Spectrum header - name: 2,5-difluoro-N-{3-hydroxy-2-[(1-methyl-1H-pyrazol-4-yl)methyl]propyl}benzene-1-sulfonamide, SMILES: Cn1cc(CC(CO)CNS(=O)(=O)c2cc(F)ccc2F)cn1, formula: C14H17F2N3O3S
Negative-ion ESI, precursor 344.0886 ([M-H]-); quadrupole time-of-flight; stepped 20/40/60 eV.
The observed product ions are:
Big peaks (over 30%) | 344.0883
Mid-size peaks (5 to 30%) | 113.0204, 128.0314, 158.9917, 174.9869, 191.9936, 294.0716, 324.0827
